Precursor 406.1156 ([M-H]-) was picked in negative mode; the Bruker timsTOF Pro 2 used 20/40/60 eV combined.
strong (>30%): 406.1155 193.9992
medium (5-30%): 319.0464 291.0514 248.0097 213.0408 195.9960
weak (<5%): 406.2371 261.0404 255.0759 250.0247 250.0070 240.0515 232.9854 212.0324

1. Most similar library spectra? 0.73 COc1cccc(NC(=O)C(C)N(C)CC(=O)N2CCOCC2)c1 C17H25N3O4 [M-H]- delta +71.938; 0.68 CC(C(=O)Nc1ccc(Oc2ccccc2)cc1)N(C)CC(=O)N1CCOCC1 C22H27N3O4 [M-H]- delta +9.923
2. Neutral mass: 407.1224
3. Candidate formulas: C17H21ClF3N3O3 (+1.3 ppm), C14H27F2NO6S2 (-4.7 ppm), C17H27Cl2N3O2S (+6.8 ppm), C11H19F5N7O2P (-7.2 ppm); 162 CHNOPSFCl formulas within 10 ppm
4. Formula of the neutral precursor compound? C17H21ClF3N3O3
5. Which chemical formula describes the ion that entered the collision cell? C17H20ClF3N3O3-
6. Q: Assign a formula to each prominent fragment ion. 319.0464 C13H11ClF3N2O2-, 291.0514 C12H11ClF3N2O-, 261.0404 C11H9ClF3N2-, 248.0097 C10H6ClF3NO-, 193.9992 C7H4ClF3N-
7. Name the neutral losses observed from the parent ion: C4H9NO (morpholine) to 319.0464
8. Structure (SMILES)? CC(C(=O)Nc1ccc(Cl)c(C(F)(F)F)c1)N(C)CC(=O)N1CCOCC1
